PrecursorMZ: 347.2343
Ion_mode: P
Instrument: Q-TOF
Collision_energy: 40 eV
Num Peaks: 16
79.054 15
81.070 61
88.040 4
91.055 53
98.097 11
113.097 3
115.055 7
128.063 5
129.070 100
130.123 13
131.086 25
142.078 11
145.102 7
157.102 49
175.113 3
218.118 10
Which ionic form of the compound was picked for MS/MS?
[M+H]+
Best-fit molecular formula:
C20H30N2O3
Top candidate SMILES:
O1CCC(CNC(=O)NCC2(COC)CCC2)(c2ccccc2)CC1
